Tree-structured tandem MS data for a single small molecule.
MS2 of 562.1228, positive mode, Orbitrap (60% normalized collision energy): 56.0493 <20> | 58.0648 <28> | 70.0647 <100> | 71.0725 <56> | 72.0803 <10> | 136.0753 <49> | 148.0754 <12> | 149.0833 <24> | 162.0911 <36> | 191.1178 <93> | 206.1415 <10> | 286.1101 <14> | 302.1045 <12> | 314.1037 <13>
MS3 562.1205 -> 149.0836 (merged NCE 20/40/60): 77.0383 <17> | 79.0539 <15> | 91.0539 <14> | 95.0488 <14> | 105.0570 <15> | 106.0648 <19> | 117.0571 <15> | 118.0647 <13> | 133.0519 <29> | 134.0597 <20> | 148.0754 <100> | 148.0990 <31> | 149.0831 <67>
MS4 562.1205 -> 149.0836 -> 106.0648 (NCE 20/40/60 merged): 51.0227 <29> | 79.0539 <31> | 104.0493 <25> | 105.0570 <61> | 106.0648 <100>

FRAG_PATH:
C23H29BrN7O3S+ -(C14H18BrN6O2S)-> C9H11NO+ -(C2H3O)-> C7H8N+
{"adduct": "[M+H]+", "formula": "C23H28BrN7O3S", "smiles": "O(C)c1cc(N2CCN(C)CC2)ccc1Nc1ncc(Br)c(Nc2ccccc2S(=O)(=O)NC)n1", "name": "ALK inhibitor 1"}
